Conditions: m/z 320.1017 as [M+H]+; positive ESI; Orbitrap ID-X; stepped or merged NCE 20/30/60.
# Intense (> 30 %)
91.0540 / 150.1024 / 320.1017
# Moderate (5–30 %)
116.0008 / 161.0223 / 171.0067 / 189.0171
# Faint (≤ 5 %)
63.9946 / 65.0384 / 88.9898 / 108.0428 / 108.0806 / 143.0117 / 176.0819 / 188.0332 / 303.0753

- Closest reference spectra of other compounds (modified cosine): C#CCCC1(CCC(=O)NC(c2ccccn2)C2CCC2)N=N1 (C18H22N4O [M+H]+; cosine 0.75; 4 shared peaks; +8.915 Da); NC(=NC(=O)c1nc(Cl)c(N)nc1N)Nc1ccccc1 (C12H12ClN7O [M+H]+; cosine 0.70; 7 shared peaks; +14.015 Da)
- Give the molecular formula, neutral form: C13H14ClN7O
- Annotate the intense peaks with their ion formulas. 171.0067 C5H4ClN4O+; 150.1024 C8H12N3+; 91.0540 C7H7+
- Is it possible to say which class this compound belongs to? Organoheterocyclic compounds > Diazines > Pyrazines
- Which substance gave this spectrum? Benzamil
- SMILES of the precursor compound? NC(=NCc1ccccc1)NC(=O)c1nc(Cl)c(N)nc1N
